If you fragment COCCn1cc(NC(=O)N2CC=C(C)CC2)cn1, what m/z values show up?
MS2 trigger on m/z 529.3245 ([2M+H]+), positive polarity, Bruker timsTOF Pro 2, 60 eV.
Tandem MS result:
strong (>30%): 168.0771 [C7H10N3O2+] 136.0515 [C6H6N3O+]
medium (5-30%): 98.0972 [C6H12N+] 197.1051 [C8H13N4O2+]
CCS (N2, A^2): 234.4
